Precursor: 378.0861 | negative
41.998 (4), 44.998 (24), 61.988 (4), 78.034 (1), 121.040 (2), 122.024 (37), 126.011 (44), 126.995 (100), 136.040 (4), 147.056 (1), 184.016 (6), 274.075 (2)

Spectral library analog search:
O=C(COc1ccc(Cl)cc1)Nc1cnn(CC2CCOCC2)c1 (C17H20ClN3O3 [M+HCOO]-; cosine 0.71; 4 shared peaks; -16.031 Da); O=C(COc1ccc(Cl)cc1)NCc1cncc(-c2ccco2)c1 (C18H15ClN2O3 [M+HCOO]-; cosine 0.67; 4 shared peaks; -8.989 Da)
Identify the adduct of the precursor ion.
[M+HCOO]-
Suggest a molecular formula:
C16H16ClN3O3
Fingerprint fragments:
41.998 = cyanate
Title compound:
N-{2-[2-(2-Chloro-phenoxy)-acetylamino]-ethyl}-nicotinamide
Elucidated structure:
O=C(COc1ccccc1Cl)NCCNC(=O)c1cccnc1
Instrument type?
Orbitrap ID-X
Which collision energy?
NCE 60
